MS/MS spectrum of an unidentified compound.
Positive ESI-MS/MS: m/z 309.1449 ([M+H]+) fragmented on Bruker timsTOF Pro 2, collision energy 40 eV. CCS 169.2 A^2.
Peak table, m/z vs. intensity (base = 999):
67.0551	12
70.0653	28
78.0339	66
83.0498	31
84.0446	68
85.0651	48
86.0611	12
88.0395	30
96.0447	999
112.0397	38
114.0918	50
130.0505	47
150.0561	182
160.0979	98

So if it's [M+H]+, the molecule itself is 309.1449 - 1.0073 = 308.1376 Da.
Q: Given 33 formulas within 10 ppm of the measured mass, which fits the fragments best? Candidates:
C15H20N2O5 +1.3 ppm, 100%
C12H21FN2O6 -2.4 ppm, 96%
C13H17FN6O2 -6.7 ppm, 100%
C14H21N4O2P -8.4 ppm, 100%
C13H19F3N2O3 +9.2 ppm, 100%
Tie-break: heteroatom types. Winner C15H20N2O5 (+1.3 ppm, RDBE 7); runner-up C13H17FN6O2 needs more element kinds.
MS2 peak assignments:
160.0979 C7H14NO3+, loss of C8H7NO2
150.0561 C8H8NO2+, loss of C7H13NO3
114.0918 C6H12NO+, loss of C9H9NO4
96.0447 C5H6NO+, loss of C10H15NO4
85.0651 C5H9O+, loss of C10H12N2O4
84.0446 C4H6NO+, loss of C11H15NO4
78.0339 C5H4N+, loss of C10H17NO5
Cleavage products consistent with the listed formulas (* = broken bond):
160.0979 *N(CC(=O)O)C1CCOCC1
150.0561 *C(=O)CCn1ccccc1=O
114.0918 *CN(*)C1CCOCC1
96.0447 *n1ccccc1=O
Conclusion: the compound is C1(N(CC(=O)O)C(=O)CCn2ccccc2=O)CCOCC1, formula C15H20N2O5.
